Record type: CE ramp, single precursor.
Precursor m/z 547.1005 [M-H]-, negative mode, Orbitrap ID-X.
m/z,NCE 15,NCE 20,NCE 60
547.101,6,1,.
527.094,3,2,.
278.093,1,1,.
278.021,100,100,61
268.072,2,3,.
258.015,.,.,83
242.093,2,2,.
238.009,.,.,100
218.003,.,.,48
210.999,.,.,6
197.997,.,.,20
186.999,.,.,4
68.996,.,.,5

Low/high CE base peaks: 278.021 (C9H4F8N-) / 238.009 (C9H2F6N-).
Formula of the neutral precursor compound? C23H16F8N4O3
Enter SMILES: CNC(=O)c1cc(Oc2ccc(NC(=O)Nc3cc(C(F)(C(F)(F)F)C(F)(F)F)ccc3F)cc2)ccn1
Proposed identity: APS6-45
